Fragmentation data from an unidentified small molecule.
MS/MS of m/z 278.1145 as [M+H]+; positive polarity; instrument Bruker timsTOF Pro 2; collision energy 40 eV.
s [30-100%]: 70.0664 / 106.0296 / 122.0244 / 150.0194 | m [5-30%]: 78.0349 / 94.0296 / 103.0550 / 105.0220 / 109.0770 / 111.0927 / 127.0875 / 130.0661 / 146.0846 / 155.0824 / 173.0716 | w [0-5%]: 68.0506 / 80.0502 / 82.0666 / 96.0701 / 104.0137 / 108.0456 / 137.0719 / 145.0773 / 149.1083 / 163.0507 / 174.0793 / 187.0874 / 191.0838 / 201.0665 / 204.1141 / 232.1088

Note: [M+H]+ assumed; M = 278.1145 - 1.0073 = 277.1072 Da.
Within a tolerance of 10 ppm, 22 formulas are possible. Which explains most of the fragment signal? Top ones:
C13H15N3O4 +3.5 ppm, 99%
C11H17F2N3OS +4.3 ppm, 74%
C11H12FN7O -5.5 ppm, 64%
C8H16ClN7O2 +6.6 ppm, 70%
C8H13F2N7O2 -9.6 ppm, 71%
A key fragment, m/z 122.0244, matches C6H4NO2+ derived from C13H15N3O4 and has no counterpart in C11H17F2N3OS.
The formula C13H15N3O4 best accounts for the observed fragments, at +3.5 ppm and RDBE 8.
Annotated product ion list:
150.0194 C7H4NO3+, loss of C6H12N2O
127.0875 C6H11N2O+, loss of C7H5NO3
122.0244 C6H4NO2+, loss of C7H12N2O2
111.0927 C6H11N2+, loss of C7H5NO4
106.0296 C6H4NO+, loss of C7H12N2O3
78.0349 C5H4N+, loss of C8H12N2O4
70.0664 C4H8N+, loss of C9H8N2O4; pyrrolinium (proline/pyrrolidine immonium)
Structural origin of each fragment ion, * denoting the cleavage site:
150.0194 *C(=O)c1ccc(C(=O)O)nc1
127.0875 *N1CCCC1C(=O)NC
122.0244 *c1ccc(C(=O)O)nc1
78.0349 *c1ccc(*)nc1
Answer: 5-[2-(methylcarbamoyl)pyrrolidine-1-carbonyl]pyridine-2-carboxylic acid; C13H15N3O4; c1(C(=O)N2CCCC2C(=O)NC)ccc(C(=O)O)nc1
